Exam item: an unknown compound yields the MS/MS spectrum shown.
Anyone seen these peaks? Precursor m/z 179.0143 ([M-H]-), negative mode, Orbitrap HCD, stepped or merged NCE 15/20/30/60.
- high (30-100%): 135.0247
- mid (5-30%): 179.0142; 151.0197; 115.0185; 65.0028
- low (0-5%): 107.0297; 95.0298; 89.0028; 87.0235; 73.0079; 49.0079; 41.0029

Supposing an [M-H]- ion, M works out to 179.0143 + 1.0073 = 180.0216 Da.
6 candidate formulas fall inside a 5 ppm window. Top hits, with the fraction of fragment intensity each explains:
C4H6ClFN4O +0.9 ppm, 26%
C12H4O2 +2.5 ppm, 26%
C7H7F3S -2.7 ppm, 3%
C9H5FO3 -3.9 ppm, 100%
C9H5FO3 explains m/z 107.0297 as C7H4F-, a fragment for which C12H4O2 has no subformula.
Result: C9H5FO3 explains the most MS/MS signal at -3.9 ppm, RDBE 7.
My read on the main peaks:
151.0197 C8H4FO2-, loss of carbon monoxide (CO)
135.0247 C8H4FO-, loss of carbon dioxide (CO2)
115.0185 C8H3O-, loss of CHFO2
87.0235 C7H3-, loss of C2HFO3
Substructures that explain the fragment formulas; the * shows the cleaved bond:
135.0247 *c1coc2ccc(F)cc12
115.0185 *c1ccc2occ(*)c2c1
Final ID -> O=C(O)c1coc2ccc(F)cc12 | C9H5FO3
